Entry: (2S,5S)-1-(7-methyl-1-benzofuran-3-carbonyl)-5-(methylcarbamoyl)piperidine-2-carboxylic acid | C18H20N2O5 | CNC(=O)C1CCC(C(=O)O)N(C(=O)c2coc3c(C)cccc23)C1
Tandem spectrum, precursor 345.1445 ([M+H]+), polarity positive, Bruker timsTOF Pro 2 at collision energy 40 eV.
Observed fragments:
mass_to_charge: 82.0659; abundance: 25; ann: C5H8N+ / mass_to_charge: 110.0607; abundance: 60; ann: C6H8NO+ / mass_to_charge: 131.0497; abundance: 41; ann: C9H7O+ / mass_to_charge: 141.1028; abundance: 104; ann: C7H13N2O+ / mass_to_charge: 159.0448; abundance: 1000; ann: C10H7O2+
